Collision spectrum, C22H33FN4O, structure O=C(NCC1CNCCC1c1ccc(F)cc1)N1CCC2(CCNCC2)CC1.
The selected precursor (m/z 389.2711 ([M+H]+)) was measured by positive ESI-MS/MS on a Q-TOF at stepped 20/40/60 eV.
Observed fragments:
Big peaks, above 30% of base peak: 155.155 [C9H19N2+]	235.125 [C13H16FN2O+]	389.272 [C22H34FN4O+]	138.128 [C9H16N+]. Mid-size peaks, 5-30%: 190.103 [C12H13FN+]	192.118 [C12H15FN+]. Small peaks, below 5%: 70.065 [C4H8N+]	163.093 [C11H12F+]	123.061 [C8H8F+]	109.046 [C7H6F+]	135.061 [C9H8F+].
CCS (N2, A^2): 204.5
